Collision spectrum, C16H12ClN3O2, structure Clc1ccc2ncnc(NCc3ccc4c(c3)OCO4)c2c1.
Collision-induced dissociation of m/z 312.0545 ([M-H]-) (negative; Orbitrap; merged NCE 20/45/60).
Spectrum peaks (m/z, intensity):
312.0531 (999) [C16H11ClN3O2-]; 178.0172 (175) [C8H5ClN3-]; 176.0016 (132) [C8H3ClN3-]; 93.0341 (70) [C6H5O-]; 121.0289 (34) [C7H5O2-]; 118.0295 (27) [C7H4NO-]
